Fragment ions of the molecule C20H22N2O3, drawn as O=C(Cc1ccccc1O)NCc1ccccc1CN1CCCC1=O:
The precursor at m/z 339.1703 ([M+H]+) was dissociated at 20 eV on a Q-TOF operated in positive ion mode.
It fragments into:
Major (over 30%) | 188.1075 [C12H14NO+], 205.1341 [C12H17N2O+]
Moderate (5 to 30%) | 105.0706 [C8H9+], 321.1611 [C20H21N2O2+], 339.1718 [C20H23N2O3+]
Minor (up to 5%) | 120.0816 [C8H10N+], 187.1238 [C12H15N2+], 254.1181 [C16H16NO2+]
